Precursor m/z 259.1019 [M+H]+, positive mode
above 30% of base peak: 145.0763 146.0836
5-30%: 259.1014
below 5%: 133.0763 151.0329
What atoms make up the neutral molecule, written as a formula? C13H14N4S. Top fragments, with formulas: 146.0836 C9H10N2+; 145.0763 C9H9N2+; 133.0763 C8H9N2+. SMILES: Cc1cnc(NCc2cnc3c(C)cccn23)s1. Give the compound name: 5-methyl-N-({8-methylimidazo[1,2-a]pyridin-3-yl}methyl)-1,3-thiazol-2-amine. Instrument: Bruker timsTOF Pro 2. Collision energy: 20 eV. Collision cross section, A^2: 158.8.
